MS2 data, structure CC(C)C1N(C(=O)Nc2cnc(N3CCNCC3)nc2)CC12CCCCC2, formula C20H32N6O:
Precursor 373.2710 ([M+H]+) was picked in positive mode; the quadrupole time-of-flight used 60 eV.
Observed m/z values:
163.062 100
136.051 8
121.043 7
137.047 4
189.077 4
206.104 3
108.056 3
120.020 2
